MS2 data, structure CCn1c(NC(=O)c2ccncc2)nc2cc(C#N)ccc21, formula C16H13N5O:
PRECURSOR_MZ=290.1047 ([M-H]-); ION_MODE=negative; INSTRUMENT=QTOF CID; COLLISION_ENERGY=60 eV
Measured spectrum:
+++ (over 30%): 183.031 [C9H3N4O-]. ++ (5 to 30%): 78.035 [C5H4N-] 140.025 [C8H2N3-]. + (up to 5%): 101.014 [C6HN2-] 156.044 157.051 [C8H5N4-] 167.035 [C9H3N4-] 219.067 [C13H7N4-].
Collision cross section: 169.4
